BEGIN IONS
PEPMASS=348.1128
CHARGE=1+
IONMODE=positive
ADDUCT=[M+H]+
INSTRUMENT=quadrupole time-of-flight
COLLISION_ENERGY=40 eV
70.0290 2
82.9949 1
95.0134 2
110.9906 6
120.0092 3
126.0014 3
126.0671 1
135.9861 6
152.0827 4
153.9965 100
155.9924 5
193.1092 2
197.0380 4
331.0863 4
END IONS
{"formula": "C15H17N5O3S", "smiles": "COc1ccnc(N2CCN(C(=O)c3cc(C(N)=O)cs3)CC2)n1"}
